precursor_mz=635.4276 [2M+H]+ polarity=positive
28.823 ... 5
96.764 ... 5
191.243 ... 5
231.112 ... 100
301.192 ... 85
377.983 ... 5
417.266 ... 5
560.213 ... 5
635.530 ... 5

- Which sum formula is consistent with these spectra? C18H27N3O2
- Suggested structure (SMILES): Cc1c(NC(C)C(C)C)cccc1C(=O)N1CCCC1C(N)=O
- Which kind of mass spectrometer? Bruker timsTOF Pro 2
- Energy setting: 40 eV
- Collision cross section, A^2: 254.4
